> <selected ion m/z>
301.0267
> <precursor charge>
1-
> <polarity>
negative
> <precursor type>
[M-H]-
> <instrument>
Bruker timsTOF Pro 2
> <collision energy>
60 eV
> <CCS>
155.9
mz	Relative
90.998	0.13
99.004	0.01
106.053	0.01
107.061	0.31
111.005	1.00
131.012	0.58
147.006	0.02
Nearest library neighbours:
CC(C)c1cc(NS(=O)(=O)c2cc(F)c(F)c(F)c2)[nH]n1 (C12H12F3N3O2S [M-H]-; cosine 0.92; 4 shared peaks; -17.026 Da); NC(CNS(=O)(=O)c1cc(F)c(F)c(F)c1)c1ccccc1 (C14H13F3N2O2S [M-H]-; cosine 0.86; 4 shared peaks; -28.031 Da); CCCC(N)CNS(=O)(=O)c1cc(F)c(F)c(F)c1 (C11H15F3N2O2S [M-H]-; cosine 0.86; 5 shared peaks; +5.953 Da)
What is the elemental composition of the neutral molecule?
C12H9F3N2O2S
Molecular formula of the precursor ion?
C12H8F3N2O2S-
Annotate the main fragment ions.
131.012 C6H2F3-; 111.005 C6HF2-; 107.061 C6H7N2-; 90.998 C6F-
Functional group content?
sulfonamide; benzene ring; pyridine; aryl fluoride
Give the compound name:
3,4,5-trifluoro-N-(4-methylpyridin-3-yl)benzene-1-sulfonamide
Q: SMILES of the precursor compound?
Cc1ccncc1NS(=O)(=O)c1cc(F)c(F)c(F)c1
